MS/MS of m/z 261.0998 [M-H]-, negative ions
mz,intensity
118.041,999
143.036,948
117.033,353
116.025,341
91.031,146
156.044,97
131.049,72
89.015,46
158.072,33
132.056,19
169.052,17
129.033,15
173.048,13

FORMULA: C12H14N4O3
GROUPS: ester; amide; methoxy; pyridine; imidazole
SMILES: C(CC)(NC(=O)c1ccnc2[nH]cnc12)C(=O)OC
NAME: methyl 2-({3H-imidazo[4,5-b]pyridin-7-yl}formamido)butanoate
INSTRUMENT: Bruker timsTOF Pro 2
COLLISION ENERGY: 60 eV
CCS: 160.7
